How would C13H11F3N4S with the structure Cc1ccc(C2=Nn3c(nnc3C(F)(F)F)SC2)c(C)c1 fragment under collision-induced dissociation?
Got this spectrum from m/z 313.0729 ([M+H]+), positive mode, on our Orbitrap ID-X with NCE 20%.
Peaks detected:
117.0571   2
132.0807   97
144.0807   41
145.0885   64
176.0529   71
181.9994   29
200.0099   23
280.0932   5
298.0495   25
313.0727   100
